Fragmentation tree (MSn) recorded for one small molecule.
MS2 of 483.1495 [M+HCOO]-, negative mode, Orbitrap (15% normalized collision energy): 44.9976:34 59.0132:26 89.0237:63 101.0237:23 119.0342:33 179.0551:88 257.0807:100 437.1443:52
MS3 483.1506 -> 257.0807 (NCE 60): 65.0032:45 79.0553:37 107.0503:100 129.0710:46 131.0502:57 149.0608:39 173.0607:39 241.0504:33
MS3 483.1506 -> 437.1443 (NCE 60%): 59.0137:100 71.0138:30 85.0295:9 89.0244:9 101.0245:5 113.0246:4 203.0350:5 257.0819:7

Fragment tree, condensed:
C22H27O12- -(C7H14O8)-> C15H13O4-
C22H27O12- -(CH2O2)-> C21H25O10-
1. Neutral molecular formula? C21H26O10
2. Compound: sec-o-Glucosylhamaudol
3. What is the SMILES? Cc1cc(=O)c2c(O)c3c(cc2o1)OC(C)(C)C(OC1OC(CO)C(O)C(O)C1O)C3
